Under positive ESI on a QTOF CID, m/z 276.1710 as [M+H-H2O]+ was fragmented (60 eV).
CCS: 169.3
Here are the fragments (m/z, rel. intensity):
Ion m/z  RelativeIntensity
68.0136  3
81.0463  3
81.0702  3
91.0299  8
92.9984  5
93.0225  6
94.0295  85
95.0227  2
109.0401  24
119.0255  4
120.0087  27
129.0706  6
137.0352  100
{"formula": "C15H23N3O3", "smiles": "CC(C)(CNC(=O)c1cc(C(N)=O)c[nH]1)C1(O)CCCC1"}
